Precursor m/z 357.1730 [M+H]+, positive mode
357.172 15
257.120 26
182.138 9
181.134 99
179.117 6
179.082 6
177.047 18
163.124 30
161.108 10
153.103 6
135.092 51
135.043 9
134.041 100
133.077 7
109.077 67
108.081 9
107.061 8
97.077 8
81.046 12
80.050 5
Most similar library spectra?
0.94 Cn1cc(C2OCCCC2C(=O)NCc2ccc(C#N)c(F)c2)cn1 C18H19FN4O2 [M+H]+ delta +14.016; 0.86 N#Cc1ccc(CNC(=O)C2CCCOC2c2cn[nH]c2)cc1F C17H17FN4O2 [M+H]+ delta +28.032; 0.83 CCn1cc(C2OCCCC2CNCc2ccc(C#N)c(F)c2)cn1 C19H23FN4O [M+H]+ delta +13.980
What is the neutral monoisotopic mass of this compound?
356.1649
Which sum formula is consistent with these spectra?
C19H21FN4O2
Can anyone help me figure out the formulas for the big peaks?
257.120 C14H14FN4+; 179.117 C10H15N2O+; 179.082 C9H11N2O2+; 177.047 C9H6FN2O+; 134.041 C8H5FN+; 133.077 C8H9N2+; 109.077 C6H9N2+; 97.077 C5H9N2+
Proposed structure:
CCn1cc(C2OCCCC2C(=O)NCc2ccc(C#N)c(F)c2)cn1
Compound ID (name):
rac-(2R,3R)-N-[(4-cyano-3-fluorophenyl)methyl]-2-(1-ethyl-1H-pyrazol-4-yl)oxane-3-carboxamide
Instrument:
Bruker timsTOF Pro 2
Energy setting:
40 eV
Collision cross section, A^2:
176.3
